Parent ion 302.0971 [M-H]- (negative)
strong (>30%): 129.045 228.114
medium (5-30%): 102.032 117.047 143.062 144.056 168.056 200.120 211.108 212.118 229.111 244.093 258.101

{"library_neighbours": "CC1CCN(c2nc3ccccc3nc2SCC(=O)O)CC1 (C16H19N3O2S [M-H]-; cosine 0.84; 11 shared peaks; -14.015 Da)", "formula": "C15H17N3O2S", "precursor_ion": "C15H16N3O2S-", "fragments": "244.093 C13H14N3S-; 212.118 C13H14N3-; 168.056 C10H6N3-; 144.056 C8H6N3-; 129.045 C8H5N2-", "smiles": "O=C(O)CSc1nc2ccccc2nc1N1CCCCC1", "instrument": "Bruker timsTOF Pro 2", "collision_energy": "40 eV", "ccs": "191.0"}
